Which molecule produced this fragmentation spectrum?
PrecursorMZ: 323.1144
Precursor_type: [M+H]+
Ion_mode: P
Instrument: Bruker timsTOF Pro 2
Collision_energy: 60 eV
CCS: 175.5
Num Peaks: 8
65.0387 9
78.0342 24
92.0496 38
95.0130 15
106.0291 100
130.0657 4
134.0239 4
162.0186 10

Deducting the [M+H]+ adduct from the precursor gives 323.1144 - 1.0073 = 322.1071 Da.
There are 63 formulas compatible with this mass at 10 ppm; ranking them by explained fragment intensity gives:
C10H14N10OS -0.5 ppm, 100%
C17H14N4O3 +1.7 ppm, 100%
C14H15FN4O4 -1.9 ppm, 100%
Fragment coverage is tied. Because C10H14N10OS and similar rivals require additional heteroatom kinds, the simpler C17H14N4O3 is chosen (+1.7 ppm; RDBE 13).
Working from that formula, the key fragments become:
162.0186 C8H4NO3+, loss of C9H11N3
134.0239 C7H4NO2+, loss of C10H11N3O
106.0291 C6H4NO+, loss of C11H11N3O2
92.0496 C6H6N+, loss of C11H9N3O3
78.0342 C5H4N+, loss of C12H11N3O3
Observed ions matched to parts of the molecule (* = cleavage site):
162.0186 *C(=O)c1ncoc1-c1ccco1
134.0239 *c1ncoc1-c1ccco1
92.0496 *Cc1cccnc1
78.0342 *c1cccnc1
Confirmed: N#CCCN(Cc1cccnc1)C(=O)c1ncoc1-c1ccco1 (C17H14N4O3).
